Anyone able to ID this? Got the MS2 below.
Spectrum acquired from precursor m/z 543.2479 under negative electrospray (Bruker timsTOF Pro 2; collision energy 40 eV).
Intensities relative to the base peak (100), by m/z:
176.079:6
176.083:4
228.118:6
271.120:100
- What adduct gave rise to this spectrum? [2M-H]-
- Which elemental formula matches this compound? C14H16N4O2
- Structure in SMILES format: O=C(Nc1cc(C2CCCC2)[nH]n1)c1ccc(O)nc1
